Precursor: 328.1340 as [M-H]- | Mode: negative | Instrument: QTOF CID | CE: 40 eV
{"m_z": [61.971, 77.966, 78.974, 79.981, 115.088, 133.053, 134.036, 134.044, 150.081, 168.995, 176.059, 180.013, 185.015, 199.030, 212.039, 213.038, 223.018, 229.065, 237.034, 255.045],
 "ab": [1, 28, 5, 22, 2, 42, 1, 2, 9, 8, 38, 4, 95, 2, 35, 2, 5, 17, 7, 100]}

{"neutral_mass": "329.1409", "precursor_ion": "C14H22N3O4S-", "fragments": "255.045 C10H11N2O4S-, 237.034 C10H9N2O3S-, 229.065 C9H13N2O3S-, 212.039 C9H10NO3S-, 185.015 C7H7NO3S-, 79.981 H2NO2S-, 78.974 HNO2S-, 77.966 NO2S-", "formula": "C14H23N3O4S", "rdbe": "5", "groups": "methoxy, sulfonamide, urea, benzene ring", "smiles": "COc1ccc(CCNC(=O)NC(C)(C)C)cc1S(N)(=O)=O"}
